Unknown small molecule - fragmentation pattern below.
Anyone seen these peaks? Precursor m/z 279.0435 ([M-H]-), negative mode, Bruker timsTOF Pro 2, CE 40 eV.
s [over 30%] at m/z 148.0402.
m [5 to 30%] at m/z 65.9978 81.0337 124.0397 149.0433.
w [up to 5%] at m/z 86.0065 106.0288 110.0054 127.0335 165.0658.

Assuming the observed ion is [M-H]-, M is 279.0435 + 1.0073 = 280.0508 Da.
10 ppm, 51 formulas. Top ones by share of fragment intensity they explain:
C9H10F2N2O6 +0.3 ppm, 100%
C12H12N2O4S -3.6 ppm, 100%
C10H11F3N2O2S +5.2 ppm, 100%
C8H8N8O2S +6.0 ppm, 100%
C12H12N2O4S or C9H10F2N2O6? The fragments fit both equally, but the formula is C12H12N2O4S (-3.6 ppm, RDBE 8).
What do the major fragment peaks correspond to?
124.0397 C6H6NO2-, loss of C6H5NO2S
81.0337 C5H5O-, loss of C7H6N2O3S
Substructures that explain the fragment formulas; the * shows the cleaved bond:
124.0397 *NC(=O)c1ccc(C)o1
81.0337 *c1ccc(C)o1
Taken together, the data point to Cc1ccc(C(=O)NCCc2nc(C(=O)O)cs2)o1 (C12H12N2O4S).
